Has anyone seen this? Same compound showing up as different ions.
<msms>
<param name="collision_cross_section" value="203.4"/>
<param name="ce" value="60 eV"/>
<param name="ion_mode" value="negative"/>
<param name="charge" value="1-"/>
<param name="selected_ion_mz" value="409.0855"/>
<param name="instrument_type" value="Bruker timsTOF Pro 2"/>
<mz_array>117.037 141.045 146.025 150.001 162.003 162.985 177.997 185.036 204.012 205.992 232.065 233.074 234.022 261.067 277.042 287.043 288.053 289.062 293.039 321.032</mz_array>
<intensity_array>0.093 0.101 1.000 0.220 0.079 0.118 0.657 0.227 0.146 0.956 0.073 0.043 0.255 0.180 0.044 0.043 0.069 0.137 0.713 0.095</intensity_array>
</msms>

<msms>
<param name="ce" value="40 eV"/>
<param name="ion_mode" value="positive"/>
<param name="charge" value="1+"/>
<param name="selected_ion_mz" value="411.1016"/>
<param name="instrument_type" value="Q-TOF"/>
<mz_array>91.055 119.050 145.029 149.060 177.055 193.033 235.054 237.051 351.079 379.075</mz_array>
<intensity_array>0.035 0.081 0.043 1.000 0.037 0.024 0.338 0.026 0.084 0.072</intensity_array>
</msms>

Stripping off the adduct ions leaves 410.0928 from 409.0855 as [M-H]-, 410.0943 from 411.1016 as [M+H]+.
Question: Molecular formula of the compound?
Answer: C21H18N2O5S
Question: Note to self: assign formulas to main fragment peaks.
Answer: from the [M-H]- precursor, 293.039 C16H9N2O2S-; 233.074 C12H13N2OS-; 204.012 C10H6NO2S-; 162.003 C8H4NOS-; 146.025 C8H4NO2-
Question: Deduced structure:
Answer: COC(=O)Cc1ccccc1C(=O)Nc1nc(-c2ccc3c(c2)OCCO3)cs1
